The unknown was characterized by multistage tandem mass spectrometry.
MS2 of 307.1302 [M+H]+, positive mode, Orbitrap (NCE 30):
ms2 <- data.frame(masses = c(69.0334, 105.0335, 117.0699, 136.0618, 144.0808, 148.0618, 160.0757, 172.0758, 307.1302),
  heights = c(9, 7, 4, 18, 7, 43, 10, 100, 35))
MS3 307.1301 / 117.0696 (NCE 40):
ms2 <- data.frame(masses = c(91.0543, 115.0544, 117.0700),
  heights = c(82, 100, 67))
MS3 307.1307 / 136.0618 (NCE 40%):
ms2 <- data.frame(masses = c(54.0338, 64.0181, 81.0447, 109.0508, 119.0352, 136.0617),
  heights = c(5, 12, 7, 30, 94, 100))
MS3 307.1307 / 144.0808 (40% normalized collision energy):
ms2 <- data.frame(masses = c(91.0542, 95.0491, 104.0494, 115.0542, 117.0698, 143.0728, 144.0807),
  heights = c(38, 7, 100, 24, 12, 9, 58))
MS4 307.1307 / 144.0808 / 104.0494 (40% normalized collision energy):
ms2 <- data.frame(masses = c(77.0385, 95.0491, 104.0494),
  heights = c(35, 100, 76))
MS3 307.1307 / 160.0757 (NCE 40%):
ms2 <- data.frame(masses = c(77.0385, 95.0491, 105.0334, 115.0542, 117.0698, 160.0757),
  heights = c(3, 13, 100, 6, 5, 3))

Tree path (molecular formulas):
C16H15N6O+, minus C11H9NO gives C5H6N5+
C16H15N6O+, minus C6H5N5O gives C10H10N+, minus C3H4 gives C7H6N+
C16H15N6O+, minus C6H5N5 gives C10H10NO+
{"formula": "C16H14N6O", "smiles": "c1ccc(-c2nc(CCNc3ncnc4[nH]ncc34)co2)cc1"}
